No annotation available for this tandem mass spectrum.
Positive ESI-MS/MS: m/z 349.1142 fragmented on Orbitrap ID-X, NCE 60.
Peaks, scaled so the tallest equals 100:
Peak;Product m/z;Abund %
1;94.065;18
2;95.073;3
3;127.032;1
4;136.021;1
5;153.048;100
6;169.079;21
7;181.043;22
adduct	[M+H]+
formula	C16H20N4OS2
smiles	Cc1cc(C)nc(SCC(=O)Nc2nc3c(s2)CC(C)CC3)n1
